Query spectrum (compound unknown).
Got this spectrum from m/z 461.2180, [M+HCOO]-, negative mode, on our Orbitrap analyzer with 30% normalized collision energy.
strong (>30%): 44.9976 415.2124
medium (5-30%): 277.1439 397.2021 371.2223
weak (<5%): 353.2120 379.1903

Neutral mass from [M+HCOO]-: 461.2180 - 44.9982 = 416.2198 Da.
Entry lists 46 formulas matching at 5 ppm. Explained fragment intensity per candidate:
C24H32O6 -0.2 ppm, 46%
C11H33N10O3PS +0.6 ppm, 46%
C14H30F2N6O6 +0.7 ppm, 46%
C17H32N6O4S -1.9 ppm, 46%
Candidate C24H32O6 preferred (-0.2 ppm, RDBE 9); candidates such as C14H30F2N6O6 achieve the same coverage only with more heteroatom kinds.
Annotated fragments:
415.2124 C24H31O6-, loss of formic acid from the adduct (CH2O2)
397.2021 C24H29O5-, loss of CH4O3
371.2223 C23H31O4-, loss of C2H2O4
353.2120 C23H29O3-, loss of C2H4O5
277.1439 C16H21O4-, loss of C9H12O4
Which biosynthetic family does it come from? Terpenoids / Steroids / Bufadienolides
Solution: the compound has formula C24H32O6 and SMILES CC12CCC(O)CC1CCC1C2C(=O)C(O)C2(C)C(c3ccc(=O)oc3)CCC12O.
